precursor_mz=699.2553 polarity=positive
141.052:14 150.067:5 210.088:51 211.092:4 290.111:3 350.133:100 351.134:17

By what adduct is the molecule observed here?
[2M+H]+
Best-fit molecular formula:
C17H17F2N3O3
Which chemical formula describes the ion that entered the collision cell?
C34H35F4N6O6+
Translate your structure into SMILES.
COC(=O)N1CCc2nn(CCc3cccc(F)c3F)c(=O)cc2C1
Name:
methyl 2-[2-(2,3-difluorophenyl)ethyl]-3-oxo-2H,3H,5H,6H,7H,8H-pyrido[4,3-c]pyridazine-6-carboxylate
Instrument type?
Bruker timsTOF Pro 2
Collision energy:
60 eV
Collision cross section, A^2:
251.0
